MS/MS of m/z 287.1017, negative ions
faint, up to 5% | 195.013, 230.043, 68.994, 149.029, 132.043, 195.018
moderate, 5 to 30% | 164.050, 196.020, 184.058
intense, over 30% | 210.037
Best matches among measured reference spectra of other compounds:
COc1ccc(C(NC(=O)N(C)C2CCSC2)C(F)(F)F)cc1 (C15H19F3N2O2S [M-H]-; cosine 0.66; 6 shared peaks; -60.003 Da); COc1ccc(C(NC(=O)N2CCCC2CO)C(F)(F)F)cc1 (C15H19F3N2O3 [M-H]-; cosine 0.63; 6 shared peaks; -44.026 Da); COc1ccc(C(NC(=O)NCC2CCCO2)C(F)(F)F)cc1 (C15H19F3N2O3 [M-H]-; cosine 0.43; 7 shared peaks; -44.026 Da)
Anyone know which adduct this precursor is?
[M-H]-
Which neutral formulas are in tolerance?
C13H15F3N2O2 (+1.4 ppm), C16H14F2N2O (+5.4 ppm), C12H21N2O2PS (+9.9 ppm); 34 CHNOPSFCl formulas within 10 ppm
What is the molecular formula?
C13H15F3N2O2
Note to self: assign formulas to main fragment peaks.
230.043 C10H7F3NO2-; 210.037 C10H6F2NO2-; 195.013 C9H3F2NO2-; 184.058 C9H8F2NO-
Degrees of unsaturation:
6
Structural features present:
methoxy, urea, benzene ring, trifluoromethyl
Structure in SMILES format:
C=CCNC(=O)NC(c1ccc(OC)cc1)C(F)(F)F
MS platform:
Bruker timsTOF Pro 2
CE:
20 eV
Collision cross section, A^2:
165.6
